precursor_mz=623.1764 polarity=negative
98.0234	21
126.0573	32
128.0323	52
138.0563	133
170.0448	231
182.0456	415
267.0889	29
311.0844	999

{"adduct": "[2M-H]-", "formula": "C14H14F2N2O4", "fragments": "311.0844 C14H13F2N2O4-, 182.0456 C8H8NO4-, 170.0448 C7H8NO4-, 138.0563 C7H8NO2-, 128.0323 C6H4F2N-", "smiles": "CC(NC(=O)C1CC(=O)N(c2ccc(F)cc2F)C1)C(=O)O", "instrument": "Bruker timsTOF Pro 2", "collision_energy": "40 eV", "ccs": "237.9"}
